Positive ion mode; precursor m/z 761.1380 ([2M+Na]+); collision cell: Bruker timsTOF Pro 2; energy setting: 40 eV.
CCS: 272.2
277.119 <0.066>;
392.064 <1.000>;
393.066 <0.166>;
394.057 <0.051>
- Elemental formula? C16H20ClN3OS2
- State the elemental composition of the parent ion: C32H40Cl2N6NaO2S4+
- Index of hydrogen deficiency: 8
